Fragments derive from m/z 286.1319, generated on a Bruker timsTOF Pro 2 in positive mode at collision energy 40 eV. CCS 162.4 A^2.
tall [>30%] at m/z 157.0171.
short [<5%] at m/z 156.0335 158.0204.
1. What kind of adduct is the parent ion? [M+H]+
2. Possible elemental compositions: C13H20ClN3O2 (+0.8 ppm), C11H16FN5O3 (+3.2 ppm), C14H23NOS2 (+8.8 ppm); 21 CHNOPSFCl formulas within 10 ppm
3. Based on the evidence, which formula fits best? C13H20ClN3O2
4. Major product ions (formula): 157.0171 C6H6ClN2O+; 156.0335 C6H7ClN3+
5. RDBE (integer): 5
6. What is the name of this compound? 4-(4-chloro-1,5-dimethyl-1H-pyrazole-3-carbonyl)-2,5,5-trimethylmorpholine
7. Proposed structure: Cc1c(Cl)c(C(=O)N2CC(C)OCC2(C)C)nn1C
